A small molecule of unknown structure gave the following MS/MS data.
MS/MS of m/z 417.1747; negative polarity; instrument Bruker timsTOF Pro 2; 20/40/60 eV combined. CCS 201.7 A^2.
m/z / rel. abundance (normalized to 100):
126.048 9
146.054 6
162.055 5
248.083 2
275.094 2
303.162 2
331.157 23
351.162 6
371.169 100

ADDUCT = [M+HCOO]-
NEUTRAL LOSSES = CH2O2 (formic acid from the adduct) to 371.169
FORMULA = C20H22F2N4O
SMILES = c12ccccc1cc(C(C)(C)CNC(=O)Nc1cnn(C)c1C(F)F)cc2
